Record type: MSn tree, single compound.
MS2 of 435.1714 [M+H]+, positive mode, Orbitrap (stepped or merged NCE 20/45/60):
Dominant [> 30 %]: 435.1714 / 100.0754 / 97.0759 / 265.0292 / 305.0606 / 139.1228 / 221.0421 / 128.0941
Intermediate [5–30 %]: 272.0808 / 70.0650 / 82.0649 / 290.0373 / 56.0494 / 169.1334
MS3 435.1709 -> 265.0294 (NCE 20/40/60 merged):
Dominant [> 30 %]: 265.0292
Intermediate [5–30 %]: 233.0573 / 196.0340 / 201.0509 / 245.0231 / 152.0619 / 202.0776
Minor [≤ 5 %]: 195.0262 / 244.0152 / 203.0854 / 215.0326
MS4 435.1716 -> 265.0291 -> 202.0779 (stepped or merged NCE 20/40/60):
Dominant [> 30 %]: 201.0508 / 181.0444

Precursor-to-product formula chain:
C23H26F3N2OS+ -(C9H18N2O)-> C14H8F3S+
Chemical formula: C23H25F3N2OS. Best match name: Flupenthixol. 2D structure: OCCN1CCN(CCC=C2c3ccccc3Sc3ccc(C(F)(F)F)cc32)CC1.
